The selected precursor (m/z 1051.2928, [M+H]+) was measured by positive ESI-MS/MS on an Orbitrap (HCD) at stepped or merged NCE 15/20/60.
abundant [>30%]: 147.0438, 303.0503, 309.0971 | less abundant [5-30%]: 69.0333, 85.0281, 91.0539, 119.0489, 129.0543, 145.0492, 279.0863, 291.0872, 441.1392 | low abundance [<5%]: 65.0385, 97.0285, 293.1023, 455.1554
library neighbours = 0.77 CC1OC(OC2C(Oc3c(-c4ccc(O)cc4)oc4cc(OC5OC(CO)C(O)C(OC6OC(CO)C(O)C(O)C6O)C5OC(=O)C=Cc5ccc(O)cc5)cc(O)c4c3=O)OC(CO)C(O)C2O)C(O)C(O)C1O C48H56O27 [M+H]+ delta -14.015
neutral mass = 1050.2852
formula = C47H54O27
precursor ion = C47H55O27+
fragments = 309.0971 C15H17O7+; 303.0503 C15H11O7+; 291.0872 C15H15O6+; 147.0438 C9H7O2+; 145.0492 C6H9O4+; 119.0489 C8H7O+; 91.0539 C7H7+; 85.0281 C4H5O2+
class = Flavonoid glycosides
smiles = OCC1OC(OC2C(O)C(C)OC(OCC3OC(Oc4c(-c5ccc(O)c(O)c5)oc5cc(O)cc(O)c5c4=O)C(OC(=O)C=Cc4ccc(O)cc4)C(OC4OCC(O)C(O)C4O)C3O)C2O)C(O)C(O)C1O
name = Camelliquercetiside A
